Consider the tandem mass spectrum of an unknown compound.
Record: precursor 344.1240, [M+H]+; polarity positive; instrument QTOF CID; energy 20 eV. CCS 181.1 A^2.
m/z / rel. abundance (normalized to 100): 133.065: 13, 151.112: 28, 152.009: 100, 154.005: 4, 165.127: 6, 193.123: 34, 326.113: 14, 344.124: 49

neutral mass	343.1166
fragments	326.113 C15H18F2N3OS+; 193.123 C12H17O2+; 152.009 C3H4F2N3S+
neutral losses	H2O (water) to 326.113
formula	C15H19F2N3O2S
smiles	C1C2CC3(O)CC1CC(CC(=O)Nc1nnc(C(F)F)s1)(C2)C3
